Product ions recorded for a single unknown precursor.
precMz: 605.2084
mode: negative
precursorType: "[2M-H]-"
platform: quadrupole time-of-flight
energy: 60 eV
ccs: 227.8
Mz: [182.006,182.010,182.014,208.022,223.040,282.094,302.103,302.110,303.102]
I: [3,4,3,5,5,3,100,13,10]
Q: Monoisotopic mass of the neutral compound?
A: 303.1082
Q: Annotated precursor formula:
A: C28H31F6N2O6-
Q: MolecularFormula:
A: C14H16F3NO3
Q: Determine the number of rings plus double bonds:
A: 6
Q: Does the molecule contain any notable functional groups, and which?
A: amide, phenol, benzene ring, aryl fluoride
Q: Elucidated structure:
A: CN(CC1CCCCO1)C(=O)c1cc(F)c(F)c(O)c1F
